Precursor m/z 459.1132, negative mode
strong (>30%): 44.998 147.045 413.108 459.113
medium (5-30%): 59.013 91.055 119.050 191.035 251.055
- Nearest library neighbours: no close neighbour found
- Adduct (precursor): [M+HCOO]-
- Which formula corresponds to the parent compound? C18H22O11
- Which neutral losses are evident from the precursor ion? CH2O2 (formic acid from the adduct) to 413.108
- What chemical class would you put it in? Organic oxygen compounds > Organooxygen compounds > Carbohydrates and carbohydrate conjugates
- NP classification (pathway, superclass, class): Terpenoids; Monoterpenoids
- Name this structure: Asperuloside
- Suggested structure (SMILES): CC(=O)OCC1=CC2OC(=O)C3=COC(OC4OC(CO)C(O)C(O)C4O)C1C32
- Reported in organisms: Morinda citrifolia, Paederia scandens and others
- Instrument: Orbitrap ID-X, MSn scans merged into one pseudo-MS2
- CE: stepped or merged NCE 15/20/40/60
